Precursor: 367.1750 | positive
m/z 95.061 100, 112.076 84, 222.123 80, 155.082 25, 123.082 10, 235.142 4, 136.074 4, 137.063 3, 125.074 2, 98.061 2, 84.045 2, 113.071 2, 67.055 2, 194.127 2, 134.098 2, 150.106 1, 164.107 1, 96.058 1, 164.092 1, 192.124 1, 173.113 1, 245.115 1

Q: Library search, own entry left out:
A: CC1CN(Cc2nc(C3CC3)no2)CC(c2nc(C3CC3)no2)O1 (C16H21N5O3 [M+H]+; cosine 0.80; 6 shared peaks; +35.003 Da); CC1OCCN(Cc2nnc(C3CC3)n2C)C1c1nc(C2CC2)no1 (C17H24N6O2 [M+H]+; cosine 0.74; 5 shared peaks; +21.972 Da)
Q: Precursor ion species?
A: [M+Na]+
Q: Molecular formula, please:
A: C18H24N4O3
Q: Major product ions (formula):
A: 222.123 C11H16N3O2+, 155.082 C7H11N2O2+, 136.074 C6H11NNaO+, 112.076 C6H10NO+, 95.061 C5H7N2+
Q: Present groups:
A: tertiary amine; morpholine
Q: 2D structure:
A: CC1OCCN(Cc2noc3c2CCCC3)C1c1nc(C2CC2)no1
Q: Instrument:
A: Bruker timsTOF Pro 2
Q: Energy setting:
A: 40 eV
Q: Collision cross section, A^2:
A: 188.6
